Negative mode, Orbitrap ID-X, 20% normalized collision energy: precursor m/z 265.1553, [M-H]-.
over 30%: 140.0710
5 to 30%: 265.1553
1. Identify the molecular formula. C14H22N2O3
2. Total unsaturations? 5
3. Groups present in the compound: carboxylic acid, urea, piperidine, pyrrolidine
4. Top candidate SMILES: C12CCC(C1)N(C(=O)NC1CCCCC1)C2C(=O)O
